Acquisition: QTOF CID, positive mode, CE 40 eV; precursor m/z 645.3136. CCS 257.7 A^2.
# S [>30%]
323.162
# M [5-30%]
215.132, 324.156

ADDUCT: [2M+H]+
FORMULA: C17H18N6O
RDBE: 12
SMILES: Cc1cc(C(=O)N2CCn3c(Cc4ccccc4)nnc3C2)[nH]n1
